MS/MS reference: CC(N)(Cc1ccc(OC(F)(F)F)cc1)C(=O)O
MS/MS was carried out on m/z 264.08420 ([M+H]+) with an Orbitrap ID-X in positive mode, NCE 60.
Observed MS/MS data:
56.04932 19
77.03836 38
95.04884 28
109.04454 15
115.05399 100
133.04459 15
133.06455 24
135.05914 29
163.03635 14
175.03643 17
191.03132 22
201.05205 33
203.05518 14
218.07875 74
